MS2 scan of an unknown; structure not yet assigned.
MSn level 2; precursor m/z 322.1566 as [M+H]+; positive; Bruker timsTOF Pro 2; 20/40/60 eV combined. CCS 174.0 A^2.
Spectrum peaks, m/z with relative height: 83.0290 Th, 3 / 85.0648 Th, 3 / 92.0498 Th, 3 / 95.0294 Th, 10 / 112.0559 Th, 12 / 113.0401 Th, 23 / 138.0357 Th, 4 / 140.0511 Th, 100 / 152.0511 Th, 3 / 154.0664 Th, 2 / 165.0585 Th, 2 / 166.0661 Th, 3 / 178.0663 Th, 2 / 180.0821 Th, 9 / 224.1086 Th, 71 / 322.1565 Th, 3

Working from [M+H]+: M = 322.1566 - 1.0073 = 321.1493 Da.
Elemental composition C16H20FN3O3 (+1.4 ppm, RDBE 8), picked from 33 formulas within 10 ppm.
Top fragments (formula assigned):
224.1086 C12H15FNO2+, loss of C4H6N2O
140.0511 C7H7FNO+, loss of C9H14N2O2
113.0401 C6H6FO+, loss of C10H15N3O2
112.0559 C6H7FN+, loss of C10H14N2O3
95.0294 C6H4F+, loss of C10H17N3O3
Substructures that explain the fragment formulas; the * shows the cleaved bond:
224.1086 *CNc1cc(F)ccc1OCC1CCCO1
113.0401 *Oc1ccc(F)cc1*
112.0559 *Nc1cc(F)ccc1*
95.0294 *c1ccc(F)cc1*
Identified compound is N-[(3-ethyl-1,2,4-oxadiazol-5-yl)methyl]-5-fluoro-2-[(oxolan-2-yl)methoxy]aniline; C16H20FN3O3; CCc1noc(CNc2cc(F)ccc2OCC2CCCO2)n1
